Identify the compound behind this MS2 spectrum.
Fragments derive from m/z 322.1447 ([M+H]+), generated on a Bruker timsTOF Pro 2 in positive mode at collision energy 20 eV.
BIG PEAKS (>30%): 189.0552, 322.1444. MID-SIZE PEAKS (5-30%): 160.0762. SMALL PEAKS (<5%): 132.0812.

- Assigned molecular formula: C20H19NO3
- Suggested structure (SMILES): COc1ccc2oc(C)c(C(=O)N3c4ccccc4CC3C)c2c1
